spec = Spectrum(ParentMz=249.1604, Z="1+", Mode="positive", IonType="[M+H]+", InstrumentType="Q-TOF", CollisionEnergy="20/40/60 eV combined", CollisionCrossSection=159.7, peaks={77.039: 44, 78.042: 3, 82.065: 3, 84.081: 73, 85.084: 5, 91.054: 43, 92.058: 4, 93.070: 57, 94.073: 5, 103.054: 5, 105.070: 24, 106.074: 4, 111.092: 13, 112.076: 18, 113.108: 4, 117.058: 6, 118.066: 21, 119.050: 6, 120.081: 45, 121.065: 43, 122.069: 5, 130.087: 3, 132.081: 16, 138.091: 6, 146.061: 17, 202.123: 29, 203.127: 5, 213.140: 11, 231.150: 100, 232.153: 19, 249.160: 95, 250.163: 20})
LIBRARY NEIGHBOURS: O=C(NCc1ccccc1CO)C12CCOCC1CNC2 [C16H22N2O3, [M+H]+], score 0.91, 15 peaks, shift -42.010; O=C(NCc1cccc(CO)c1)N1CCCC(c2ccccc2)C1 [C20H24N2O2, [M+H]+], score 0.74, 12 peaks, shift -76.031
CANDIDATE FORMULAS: C7H20N8S (-0.2 ppm), C14H20N2O2 (+2.6 ppm), C12H25O3P (-4.1 ppm); 7 CHNOPSFCl formulas within 10 ppm
FORMULA: C14H20N2O2
FRAGMENTS: 231.150 C14H19N2O+; 202.123 C13H16NO+; 121.065 C8H9O+; 120.081 C8H10N+; 93.070 C7H9+; 91.054 C7H7+; 84.081 C5H10N+; 77.039 C6H5+
NEUTRAL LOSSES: H2O (water) to 231.150
NAME: N-{[2-(hydroxymethyl)phenyl]methyl}piperidine-3-carboxamide
SMILES: O=C(NCc1ccccc1CO)C1CCCNC1
